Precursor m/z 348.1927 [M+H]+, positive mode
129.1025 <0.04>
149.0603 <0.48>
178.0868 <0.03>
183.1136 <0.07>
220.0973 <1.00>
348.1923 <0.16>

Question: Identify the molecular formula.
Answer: C18H25N3O4
Question: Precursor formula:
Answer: C18H26N3O4+
Question: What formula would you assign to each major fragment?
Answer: 220.0973 C12H14NO3+; 183.1136 C9H15N2O2+; 149.0603 C9H9O2+; 129.1025 C6H13N2O+
Question: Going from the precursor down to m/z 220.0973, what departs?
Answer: C6H12N2O
Question: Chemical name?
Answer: N-[3-(4-acetylpiperazin-1-yl)-3-oxopropyl]-3-methoxy-4-methylbenzamide
Question: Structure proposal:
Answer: COc1cc(C(=O)NCCC(=O)N2CCN(C(C)=O)CC2)ccc1C
Question: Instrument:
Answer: Bruker timsTOF Pro 2
Question: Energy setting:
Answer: 20 eV
Question: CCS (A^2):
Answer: 188.8
